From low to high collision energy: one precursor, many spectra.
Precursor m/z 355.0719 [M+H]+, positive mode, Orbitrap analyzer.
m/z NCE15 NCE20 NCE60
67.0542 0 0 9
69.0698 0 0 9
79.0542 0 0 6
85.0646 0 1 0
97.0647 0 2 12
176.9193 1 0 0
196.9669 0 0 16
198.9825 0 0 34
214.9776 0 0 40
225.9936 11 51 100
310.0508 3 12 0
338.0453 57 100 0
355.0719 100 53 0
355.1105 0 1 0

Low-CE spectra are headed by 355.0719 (C15H17Cl2N4O2+); high-CE spectra are headed by 225.9936 (C9H6Cl2N3+).
fragments	338.0453 C15H14Cl2N3O2+; 310.0508 C14H14Cl2N3O+; 225.9936 C9H6Cl2N3+; 198.9825 C8H5Cl2N2+; 196.9669 C8H3Cl2N2+; 97.0647 C6H9O+
formula	C15H16Cl2N4O2
smiles	NC(=O)C1(CNc2cnc3cc(Cl)c(Cl)cc3n2)CCOCC1
